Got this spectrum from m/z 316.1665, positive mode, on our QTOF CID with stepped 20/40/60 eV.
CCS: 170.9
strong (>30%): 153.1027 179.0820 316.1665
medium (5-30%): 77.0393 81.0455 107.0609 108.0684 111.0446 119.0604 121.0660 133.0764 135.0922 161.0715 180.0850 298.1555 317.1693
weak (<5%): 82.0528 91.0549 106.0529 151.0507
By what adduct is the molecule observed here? [M+H]+. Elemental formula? C17H21N3O3. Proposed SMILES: O=C(NCc1cccc(CO)c1)C1CCCOC1c1ncc[nH]1. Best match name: (2R,3R)-N-{[3-(hydroxymethyl)phenyl]methyl}-2-(1H-imidazol-2-yl)oxane-3-carboxamide.
